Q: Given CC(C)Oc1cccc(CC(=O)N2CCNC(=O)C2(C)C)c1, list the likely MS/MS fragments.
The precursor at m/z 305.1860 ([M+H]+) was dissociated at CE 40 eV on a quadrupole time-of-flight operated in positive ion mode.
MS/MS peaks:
77.039:37
79.055:24
84.081:31
101.107:72
107.050:999
111.093:21
112.076:268
129.103:53
134.060:146
149.096:385
178.087:838
220.134:505
CCS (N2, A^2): 178.9
